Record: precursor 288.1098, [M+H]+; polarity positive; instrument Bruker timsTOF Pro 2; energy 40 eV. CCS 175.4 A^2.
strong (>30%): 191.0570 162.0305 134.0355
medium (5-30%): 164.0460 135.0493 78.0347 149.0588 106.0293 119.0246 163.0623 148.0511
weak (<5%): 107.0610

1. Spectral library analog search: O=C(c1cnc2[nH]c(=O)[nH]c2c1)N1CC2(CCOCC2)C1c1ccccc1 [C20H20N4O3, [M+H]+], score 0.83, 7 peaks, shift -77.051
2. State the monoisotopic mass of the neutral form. 287.1018
3. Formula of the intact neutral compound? C13H13N5O3
4. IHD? 10
5. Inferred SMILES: O=c1[nH]nc2ccc(C(=O)N3CC(=O)N(C4CC4)C3)cn12
6. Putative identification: 3-cyclopropyl-1-{3-oxo-2H,3H-[1,2,4]triazolo[4,3-a]pyridine-6-carbonyl}imidazolidin-4-one
